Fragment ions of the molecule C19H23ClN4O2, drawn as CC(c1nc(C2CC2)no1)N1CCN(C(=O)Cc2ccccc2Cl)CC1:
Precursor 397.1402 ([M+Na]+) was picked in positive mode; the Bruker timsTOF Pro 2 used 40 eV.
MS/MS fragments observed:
# strong, >30%
128.050 / 125.015 / 192.011
# medium, 5-30%
128.058 / 192.015 / 192.004 / 114.113
CCS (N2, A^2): 184.5
